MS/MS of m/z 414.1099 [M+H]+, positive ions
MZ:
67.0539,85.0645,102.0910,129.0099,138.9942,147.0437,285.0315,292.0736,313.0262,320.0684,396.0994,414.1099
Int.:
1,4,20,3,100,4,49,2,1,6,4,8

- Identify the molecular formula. C22H20ClNO5
- Formula, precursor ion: C22H21ClNO5+
- Enter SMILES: O=C1C(=O)N(CC2CCCO2)C(c2ccc(O)cc2)C1=C(O)c1ccc(Cl)cc1
- Instrument: Orbitrap ID-X
- Which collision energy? merged NCE 20/30/60
